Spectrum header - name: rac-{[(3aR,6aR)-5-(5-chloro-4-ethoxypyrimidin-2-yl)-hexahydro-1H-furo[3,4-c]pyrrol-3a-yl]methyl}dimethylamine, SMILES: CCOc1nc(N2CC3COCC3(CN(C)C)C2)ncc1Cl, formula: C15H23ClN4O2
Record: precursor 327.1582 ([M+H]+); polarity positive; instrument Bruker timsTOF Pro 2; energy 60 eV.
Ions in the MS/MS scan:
172.0276	100
158.0119	30
155.0016	13
143.0012	21
128.9855	74
115.9903	71
103.9902	16
100.9905	16
73.9793	13
Collision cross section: 175.9
